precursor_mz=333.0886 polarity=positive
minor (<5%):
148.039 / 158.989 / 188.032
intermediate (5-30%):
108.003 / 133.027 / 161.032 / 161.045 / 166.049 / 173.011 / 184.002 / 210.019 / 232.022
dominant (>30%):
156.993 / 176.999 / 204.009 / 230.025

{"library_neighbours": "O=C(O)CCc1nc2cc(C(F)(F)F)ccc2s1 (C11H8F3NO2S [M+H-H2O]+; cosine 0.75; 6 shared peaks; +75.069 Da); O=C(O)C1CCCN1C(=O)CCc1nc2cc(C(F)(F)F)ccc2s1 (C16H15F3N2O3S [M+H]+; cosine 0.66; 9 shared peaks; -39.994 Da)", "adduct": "[M+H]+", "formula": "C14H15F3N2O2S", "precursor_ion": "C14H16F3N2O2S+", "smiles": "COC(C)C(=O)Nc1cc(C(F)(F)F)ccc1SCCC#N", "instrument": "Bruker timsTOF Pro 2", "collision_energy": "60 eV", "ccs": "169.0"}
